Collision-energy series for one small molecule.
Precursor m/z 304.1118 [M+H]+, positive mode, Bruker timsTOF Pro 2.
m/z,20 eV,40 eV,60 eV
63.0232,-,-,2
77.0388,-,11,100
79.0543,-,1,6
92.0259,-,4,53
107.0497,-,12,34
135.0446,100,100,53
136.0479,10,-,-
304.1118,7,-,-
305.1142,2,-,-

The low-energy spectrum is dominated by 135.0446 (C8H7O2+), the high-energy spectrum by 77.0388 (C6H5+).
{"formula": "C15H17N3O2S", "smiles": "COc1ccc(C(=O)N2CCN(c3nccs3)CC2)cc1"}
